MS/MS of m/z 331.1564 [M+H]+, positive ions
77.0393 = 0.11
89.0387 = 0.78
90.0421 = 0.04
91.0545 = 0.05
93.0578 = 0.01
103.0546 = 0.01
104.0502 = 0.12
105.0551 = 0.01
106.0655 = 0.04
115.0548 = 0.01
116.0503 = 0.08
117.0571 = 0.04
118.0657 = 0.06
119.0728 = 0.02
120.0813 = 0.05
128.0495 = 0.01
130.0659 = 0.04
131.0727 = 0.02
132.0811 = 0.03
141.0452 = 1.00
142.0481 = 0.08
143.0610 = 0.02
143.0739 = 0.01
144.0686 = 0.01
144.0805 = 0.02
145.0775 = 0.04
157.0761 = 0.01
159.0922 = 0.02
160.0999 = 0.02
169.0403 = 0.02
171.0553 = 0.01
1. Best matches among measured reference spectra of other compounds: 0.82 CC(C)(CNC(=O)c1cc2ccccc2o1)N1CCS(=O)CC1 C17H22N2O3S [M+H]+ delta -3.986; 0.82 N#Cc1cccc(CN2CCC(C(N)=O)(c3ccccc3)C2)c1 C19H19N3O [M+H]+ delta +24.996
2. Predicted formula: C20H18N4O
3. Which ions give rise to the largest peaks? 141.0452 C9H5N2+; 104.0502 C7H6N+; 89.0387 C7H5+
4. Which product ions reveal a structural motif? 77.0393 = phenyl
5. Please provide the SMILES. c1(C#N)nc(-c2ccccc2)oc1N1CCN(c2ccccc2)CC1
6. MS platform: Bruker timsTOF Pro 2
7. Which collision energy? 60 eV
8. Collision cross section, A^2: 186.6
